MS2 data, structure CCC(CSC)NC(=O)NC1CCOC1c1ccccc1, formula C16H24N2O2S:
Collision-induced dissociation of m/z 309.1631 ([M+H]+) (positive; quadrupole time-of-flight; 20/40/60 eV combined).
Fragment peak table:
strong (>30%): 91.0549 [C7H7+] 103.0582 [C5H11S+] 164.1078 [C10H14NO+] 309.1630 [C16H25N2O2S+]
medium (5-30%): 115.0551 [C9H7+] 117.0707 [C9H9+] 120.0840 [C5H14NS+] 128.0626 [C10H8+] 129.0705 [C10H9+] 134.0973 [C9H12N+] 146.0972 [C10H12N+] 147.0815 [C10H11O+]
Collision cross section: 175.4
